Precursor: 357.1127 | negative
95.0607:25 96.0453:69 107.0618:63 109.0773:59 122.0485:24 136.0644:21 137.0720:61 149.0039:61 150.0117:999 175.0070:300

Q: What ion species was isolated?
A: [M-H]-
Q: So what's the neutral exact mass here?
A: 358.1197
Q: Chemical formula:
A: C18H19ClN4O2
Q: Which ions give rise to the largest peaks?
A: 175.0070 C9H4ClN2-; 150.0117 C8H5ClN-; 149.0039 C8H4ClN-; 137.0720 C7H9N2O-; 109.0773 C6H9N2-; 107.0618 C6H7N2-; 96.0453 C5H6NO-
Q: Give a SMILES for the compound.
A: C1OCCN(C(=O)c2[nH]c3ccccc3c2Cl)C1c1c(C)n[nH]c1C
Q: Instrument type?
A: Bruker timsTOF Pro 2
Q: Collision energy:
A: 60 eV
Q: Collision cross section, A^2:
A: 182.8
